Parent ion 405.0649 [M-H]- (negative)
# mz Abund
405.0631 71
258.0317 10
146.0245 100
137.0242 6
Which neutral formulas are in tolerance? C22H15ClN2O4 (+0.3 ppm), C13H8F6N8O (-0.9 ppm), C16H20Cl2F4O3 (-1.0 ppm), C16H18F3N2O3PS (-1.5 ppm), C11H17ClF2N4O8 (+4.6 ppm); 116 CHNOPSFCl formulas within 5 ppm. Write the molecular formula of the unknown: C22H15ClN2O4. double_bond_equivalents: 16. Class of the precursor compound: Benzenoids > Benzene and substituted derivatives > Anilides. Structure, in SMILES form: O=C(Nc1ccc(Cl)cc1CN1C(=O)c2ccccc2C1=O)c1ccccc1O. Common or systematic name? CPPHA. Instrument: Orbitrap ID-X. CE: 20% (normalized).
